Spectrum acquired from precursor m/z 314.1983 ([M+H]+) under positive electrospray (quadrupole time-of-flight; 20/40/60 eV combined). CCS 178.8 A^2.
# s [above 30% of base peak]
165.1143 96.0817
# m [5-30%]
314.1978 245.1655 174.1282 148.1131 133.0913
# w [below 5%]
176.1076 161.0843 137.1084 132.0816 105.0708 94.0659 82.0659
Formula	C17H23N5O
Groups	amide, tertiary amine, benzene ring, pyrrolidine
Smiles	Cc1ccc(NC(=O)C(C)N2CCC(n3ccnn3)C2)c(C)c1
